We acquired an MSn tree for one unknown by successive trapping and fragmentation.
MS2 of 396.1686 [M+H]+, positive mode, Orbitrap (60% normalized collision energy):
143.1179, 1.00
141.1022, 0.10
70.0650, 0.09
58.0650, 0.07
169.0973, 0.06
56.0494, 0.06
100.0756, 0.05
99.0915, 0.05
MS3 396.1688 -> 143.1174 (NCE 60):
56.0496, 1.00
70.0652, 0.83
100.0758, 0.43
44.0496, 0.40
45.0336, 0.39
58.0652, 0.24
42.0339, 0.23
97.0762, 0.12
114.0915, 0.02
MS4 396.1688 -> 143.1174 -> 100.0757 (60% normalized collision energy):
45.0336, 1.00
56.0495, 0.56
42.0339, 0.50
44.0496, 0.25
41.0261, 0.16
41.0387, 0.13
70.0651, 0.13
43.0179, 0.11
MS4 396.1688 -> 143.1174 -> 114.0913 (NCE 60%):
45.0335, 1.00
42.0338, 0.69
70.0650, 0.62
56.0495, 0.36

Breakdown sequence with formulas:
C19H27ClN3O4+ -(C12H12ClNO3)-> C7H15N2O+ -(C2H5N)-> C5H10NO+
C19H27ClN3O4+ -(C12H12ClNO3)-> C7H15N2O+ -(CH3N)-> C6H12NO+
formula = C19H26ClN3O4
smiles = O=C(Nc1cc(Cl)ccc1OCC1CCCO1)N1CCN2CCOCC2C1
